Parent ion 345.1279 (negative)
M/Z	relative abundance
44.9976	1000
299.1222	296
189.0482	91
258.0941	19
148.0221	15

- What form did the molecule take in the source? [M+HCOO]-
- Provide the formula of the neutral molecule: C17H20N2OS
- Which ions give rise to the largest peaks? 299.1222 C17H19N2OS-; 189.0482 C10H9N2S-
- SMILES: Cc1nc(-c2cccc(NC(=O)C3CCCCC3)c2)cs1
- MS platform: Orbitrap ID-X
- Energy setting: stepped or merged NCE 15/20/60
